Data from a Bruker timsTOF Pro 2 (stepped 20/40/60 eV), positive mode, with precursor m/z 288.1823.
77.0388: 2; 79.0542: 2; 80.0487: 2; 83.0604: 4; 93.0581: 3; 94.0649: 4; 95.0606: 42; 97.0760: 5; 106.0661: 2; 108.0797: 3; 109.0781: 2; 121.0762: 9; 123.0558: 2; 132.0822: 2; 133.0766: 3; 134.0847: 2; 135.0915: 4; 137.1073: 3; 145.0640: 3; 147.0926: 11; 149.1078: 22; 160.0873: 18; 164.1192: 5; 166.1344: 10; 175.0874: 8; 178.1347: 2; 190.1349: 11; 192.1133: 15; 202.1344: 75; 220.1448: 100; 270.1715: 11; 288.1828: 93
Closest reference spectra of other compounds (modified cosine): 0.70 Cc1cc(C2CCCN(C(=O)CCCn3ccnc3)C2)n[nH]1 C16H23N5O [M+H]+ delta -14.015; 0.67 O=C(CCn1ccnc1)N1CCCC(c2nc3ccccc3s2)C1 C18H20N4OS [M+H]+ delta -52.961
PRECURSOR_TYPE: [M+H]+
Possible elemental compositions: C15H21N5O (+1.4 ppm), C12H22FN5O2 (-2.5 ppm), C13H26N3O2P (-4.3 ppm); 9 CHNOPSFCl formulas within 10 ppm
Neutral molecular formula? C15H21N5O
Proposed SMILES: c1(C)cc(C2CCCN(C(=O)CCn3ccnc3)C2)n[nH]1
